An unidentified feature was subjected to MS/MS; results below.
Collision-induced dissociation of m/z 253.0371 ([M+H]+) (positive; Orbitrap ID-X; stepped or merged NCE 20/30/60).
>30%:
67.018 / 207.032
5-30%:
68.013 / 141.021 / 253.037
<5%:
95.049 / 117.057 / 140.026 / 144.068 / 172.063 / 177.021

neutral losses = CH2O2 (formic acid (or H2O + CO)) to 207.032
formula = C11H9ClN2O3
smiles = O=C(O)CC1=NN(c2cccc(Cl)c2)C(=O)C1
